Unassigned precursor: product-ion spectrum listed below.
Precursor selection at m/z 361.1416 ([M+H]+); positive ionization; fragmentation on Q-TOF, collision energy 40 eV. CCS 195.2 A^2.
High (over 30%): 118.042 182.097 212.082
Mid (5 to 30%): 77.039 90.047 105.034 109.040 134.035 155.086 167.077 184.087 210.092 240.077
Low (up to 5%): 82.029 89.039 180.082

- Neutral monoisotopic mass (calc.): 360.1335
- Identify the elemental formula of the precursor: C19H17N6O2+
- Peak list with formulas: 210.092 C14H12NO+, 182.097 C13H12N+, 105.034 C7H5O+
- Can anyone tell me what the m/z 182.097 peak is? C13H12N+
- Precursor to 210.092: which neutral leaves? C5H5N5O
- Substructure-indicative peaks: 105.034 = benzoyl, 77.039 = phenyl
- Which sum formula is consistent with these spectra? C19H16N6O2
- What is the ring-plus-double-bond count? 15
- Functional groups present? amide; benzene ring; pyrazole
- Predicted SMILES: Cn1ncc2c(=O)n(Cc3ccc(C(=O)Nc4ccccc4)cc3)nnc21
- Name: 4-({7-methyl-4-oxo-3H,4H,7H-pyrazolo[3,4-d][1,2,3]triazin-3-yl}methyl)-N-phenylbenzamide
